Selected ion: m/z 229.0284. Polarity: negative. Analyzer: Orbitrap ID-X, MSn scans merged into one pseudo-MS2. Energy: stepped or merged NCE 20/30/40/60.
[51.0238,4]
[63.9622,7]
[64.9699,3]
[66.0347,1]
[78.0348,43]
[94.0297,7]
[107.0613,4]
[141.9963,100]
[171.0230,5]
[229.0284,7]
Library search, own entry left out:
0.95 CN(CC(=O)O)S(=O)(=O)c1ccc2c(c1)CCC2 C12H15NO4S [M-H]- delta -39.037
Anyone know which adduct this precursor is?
[M-H]-
Exact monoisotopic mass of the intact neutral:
230.0361
Which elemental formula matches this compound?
C8H10N2O4S
Note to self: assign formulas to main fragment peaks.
171.0230 C6H7N2O2S-; 141.9963 C5H4NO2S-; 78.0348 C5H4N-; 63.9622 O2S-
Ring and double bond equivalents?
5
Compound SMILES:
CN(CC(=O)O)S(=O)(=O)c1cccnc1
Compound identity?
2-(N-methylpyridine-3-sulfonamido)acetic acid
